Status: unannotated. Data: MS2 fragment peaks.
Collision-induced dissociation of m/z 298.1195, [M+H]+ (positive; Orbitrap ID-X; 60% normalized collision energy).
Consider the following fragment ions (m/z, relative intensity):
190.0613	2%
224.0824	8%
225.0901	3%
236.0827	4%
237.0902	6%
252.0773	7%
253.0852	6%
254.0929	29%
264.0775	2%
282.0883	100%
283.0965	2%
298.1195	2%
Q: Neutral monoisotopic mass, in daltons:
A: 297.1113
Q: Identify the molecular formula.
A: C16H15N3O3
Q: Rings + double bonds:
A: 11
Q: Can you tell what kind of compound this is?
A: Diazanaphthalenes / Benzodiazines
Q: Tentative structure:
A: COc1cc2c(Nc3ccc(O)cc3)ncnc2cc1OC
Q: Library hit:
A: JANEX-1
